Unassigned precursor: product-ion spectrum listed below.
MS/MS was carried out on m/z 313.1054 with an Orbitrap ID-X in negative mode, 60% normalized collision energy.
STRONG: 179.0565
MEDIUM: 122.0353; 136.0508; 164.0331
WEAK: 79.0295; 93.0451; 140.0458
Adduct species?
[M-H]-
Proposed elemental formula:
C14H14N6O3
What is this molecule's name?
2-(1,3-dimethyl-2,6-dioxo-1,2,3,6-tetrahydro-7H-purin-7-yl)-N-(4-pyridinyl)acetamide
Report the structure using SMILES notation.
Cn1c(=O)c2c(ncn2CC(=O)Nc2ccncc2)n(C)c1=O
